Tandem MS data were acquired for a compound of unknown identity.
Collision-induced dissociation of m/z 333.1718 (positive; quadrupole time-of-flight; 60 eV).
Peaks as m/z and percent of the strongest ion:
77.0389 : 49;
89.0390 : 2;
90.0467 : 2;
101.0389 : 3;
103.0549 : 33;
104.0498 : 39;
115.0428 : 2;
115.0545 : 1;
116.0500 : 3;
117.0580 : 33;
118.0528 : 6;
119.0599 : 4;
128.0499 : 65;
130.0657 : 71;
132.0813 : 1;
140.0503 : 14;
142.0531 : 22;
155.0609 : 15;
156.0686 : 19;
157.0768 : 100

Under [M+H]+, neutral M equals 333.1718 - 1.0073 = 332.1645 Da.
Only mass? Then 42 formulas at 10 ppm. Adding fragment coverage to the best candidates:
C17H21FN4O2 -1.0 ppm, 99%
C20H20N4O +2.4 ppm, 99%
C13H17FN10 +7.1 ppm, 99%
The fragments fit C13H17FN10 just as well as C20H20N4O, but the true formula is C20H20N4O (+2.4 ppm, RDBE 13).
Going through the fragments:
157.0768 C10H9N2+, loss of C10H12N2O
156.0686 C10H8N2+, loss of C10H13N2O
142.0531 C9H6N2+, loss of C11H15N2O
130.0657 C9H8N+, loss of C11H13N3O
128.0499 C9H6N+, loss of C11H15N3O
117.0580 C8H7N+, loss of C12H14N3O
104.0498 C7H6N+, loss of C13H15N3O
103.0549 C8H7+, loss of C12H14N4O
77.0389 C6H5+, loss of C14H16N4O; phenyl
Fragment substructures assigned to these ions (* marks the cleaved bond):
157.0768 *Cc1cnn(-c2ccccc2)c1
156.0686 *Cc1cnn(-c2ccccc2)c1
142.0531 *c1cnn(-c2ccccc2)c1
130.0657 *C1Cc2ccccc2CN1*
Name: (3S)-2-[(1-phenyl-1H-pyrazol-4-yl)methyl]-1,2,3,4-tetrahydroisoquinoline-3-carboxamide; Formula: C20H20N4O; SMILES: NC(=O)C1Cc2ccccc2CN1Cc1cnn(-c2ccccc2)c1
